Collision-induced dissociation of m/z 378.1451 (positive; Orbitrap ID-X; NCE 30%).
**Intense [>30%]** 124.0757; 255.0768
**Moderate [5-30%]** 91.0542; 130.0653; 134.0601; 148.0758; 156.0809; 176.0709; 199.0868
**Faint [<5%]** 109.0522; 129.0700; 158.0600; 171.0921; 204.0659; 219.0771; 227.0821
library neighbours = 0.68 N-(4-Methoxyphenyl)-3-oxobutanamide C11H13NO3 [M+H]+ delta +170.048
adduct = [M+H]+
formula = C21H19N3O4
diagnostic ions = 91.0542 = benzyl/tropylium
rdbe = 14
class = Amino acids, peptides, and analogues
smiles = CN1C(=O)C(NC(=O)c2cc(Cc3ccccc3)on2)COc2ccccc21
